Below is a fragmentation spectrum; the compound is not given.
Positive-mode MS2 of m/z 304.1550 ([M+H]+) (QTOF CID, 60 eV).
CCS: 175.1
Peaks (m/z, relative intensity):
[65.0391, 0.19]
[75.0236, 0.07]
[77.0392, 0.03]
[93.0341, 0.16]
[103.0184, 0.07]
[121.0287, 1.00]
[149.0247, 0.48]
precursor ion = C17H22NO4+
formula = C17H21NO4
smiles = O1CCCC1C1CCN(C(=O)c2cccc(C(=O)O)c2)CC1
